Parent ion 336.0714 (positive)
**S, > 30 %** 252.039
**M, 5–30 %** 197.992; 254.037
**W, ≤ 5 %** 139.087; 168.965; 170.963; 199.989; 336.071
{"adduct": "[M+H]+", "formula": "C15H18BrN3O", "fragments": "252.039 C12H15BrN+; 197.992 C8H9BrN+; 168.965 C7H6Br+", "smiles": "Cc1nnc(CN(Cc2cccc(Br)c2)CC2CC2)o1", "instrument": "Bruker timsTOF Pro 2", "collision_energy": "20 eV", "ccs": "171.0"}
